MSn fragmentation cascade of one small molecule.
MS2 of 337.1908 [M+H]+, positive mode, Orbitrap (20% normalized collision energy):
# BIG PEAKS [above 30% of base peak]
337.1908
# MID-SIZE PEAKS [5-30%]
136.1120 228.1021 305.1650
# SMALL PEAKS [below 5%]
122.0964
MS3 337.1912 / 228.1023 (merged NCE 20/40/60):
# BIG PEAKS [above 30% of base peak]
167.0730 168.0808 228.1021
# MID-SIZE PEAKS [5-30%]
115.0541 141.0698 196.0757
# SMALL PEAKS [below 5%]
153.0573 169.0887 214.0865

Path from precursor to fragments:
C21H25N2O2+, minus C7H11N gives C14H14NO2+
formula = C21H24N2O2
np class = Alkaloids; Tryptophan alkaloids; Aspidosperma type
smiles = c12ccccc1NC1=C(C(=O)OC)CC3(CC)C=CCN4CCC12C43
name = Tabersonine
main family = Apocynaceae
